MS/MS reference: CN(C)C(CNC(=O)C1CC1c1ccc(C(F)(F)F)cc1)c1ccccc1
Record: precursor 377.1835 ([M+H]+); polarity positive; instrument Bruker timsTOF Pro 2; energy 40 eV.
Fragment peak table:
- MINOR (below 5%): 103.054 [C8H7+],155.061 [C10H7N2+]
- MODERATE (5-30%): 195.042 [C11H6F3+],185.058 [C10H8F3+],144.058 [C10H8O+],165.052,223.048
- MAJOR (above 30% of base peak): 213.053 [C11H8F3O+],120.081 [C8H10N+],127.055,193.047 [C11H7F2O+]
